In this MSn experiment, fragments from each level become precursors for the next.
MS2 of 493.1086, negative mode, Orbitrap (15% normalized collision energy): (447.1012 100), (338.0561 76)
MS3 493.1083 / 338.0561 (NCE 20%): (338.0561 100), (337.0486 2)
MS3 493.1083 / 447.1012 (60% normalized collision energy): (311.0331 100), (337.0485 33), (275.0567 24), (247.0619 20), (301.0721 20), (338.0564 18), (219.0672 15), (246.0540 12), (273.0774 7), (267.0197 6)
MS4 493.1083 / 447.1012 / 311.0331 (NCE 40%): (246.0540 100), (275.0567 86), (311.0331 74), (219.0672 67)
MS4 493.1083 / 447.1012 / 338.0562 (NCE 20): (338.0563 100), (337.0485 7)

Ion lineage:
C25H19ClFN4O4-, minus CH2O2 gives C24H17ClFN4O2-, minus C9H9F gives C15H8ClN4O2-
C25H19ClFN4O4-, minus CH2O2 gives C24H17ClFN4O2-, minus C7H6F gives C17H11ClN4O2-
Adduct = [M+HCOO]-
Formula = C24H18ClFN4O2
Class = Benzodiazines
Smiles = C=CC(=O)Nc1ccc2ncnc(Nc3ccc(OCc4cccc(F)c4)c(Cl)c3)c2c1
Name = Allitinib
